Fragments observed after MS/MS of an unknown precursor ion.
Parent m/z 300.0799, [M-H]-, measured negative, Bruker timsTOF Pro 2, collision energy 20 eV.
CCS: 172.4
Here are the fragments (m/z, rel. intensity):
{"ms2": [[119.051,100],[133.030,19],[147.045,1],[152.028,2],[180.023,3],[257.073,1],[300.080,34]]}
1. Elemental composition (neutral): C17H16ClNO2
2. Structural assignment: Cc1ccc(Cl)cc1CNC(=O)C1COc2ccccc21
3. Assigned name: N-[(5-chloro-2-methylphenyl)methyl]-2,3-dihydro-1-benzofuran-3-carboxamide
